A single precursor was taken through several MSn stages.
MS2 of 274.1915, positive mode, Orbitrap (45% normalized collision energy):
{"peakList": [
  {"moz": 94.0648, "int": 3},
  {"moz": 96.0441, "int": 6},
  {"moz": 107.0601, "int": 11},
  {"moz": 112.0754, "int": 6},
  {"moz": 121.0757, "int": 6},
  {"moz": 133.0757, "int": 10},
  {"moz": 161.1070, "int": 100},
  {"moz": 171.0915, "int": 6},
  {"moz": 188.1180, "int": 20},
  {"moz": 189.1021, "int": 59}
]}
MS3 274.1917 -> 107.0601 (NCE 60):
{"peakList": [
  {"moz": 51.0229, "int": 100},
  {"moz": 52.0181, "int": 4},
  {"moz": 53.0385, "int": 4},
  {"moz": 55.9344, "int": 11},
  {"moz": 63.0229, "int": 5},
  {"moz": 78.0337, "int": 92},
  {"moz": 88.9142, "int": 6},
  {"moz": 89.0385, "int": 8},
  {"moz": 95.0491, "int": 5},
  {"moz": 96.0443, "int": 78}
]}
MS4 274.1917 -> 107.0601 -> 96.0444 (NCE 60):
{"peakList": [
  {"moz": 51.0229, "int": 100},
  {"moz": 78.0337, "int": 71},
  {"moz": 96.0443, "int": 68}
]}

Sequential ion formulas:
C16H24N3O+ -(C10H17NO)-> C6H7N2+
Q: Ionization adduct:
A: [M+H]+
Q: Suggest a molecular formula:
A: C16H23N3O
Q: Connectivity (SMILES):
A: C(=O)(NC1CCCC1)C1CCCN(c2ccccn2)C1
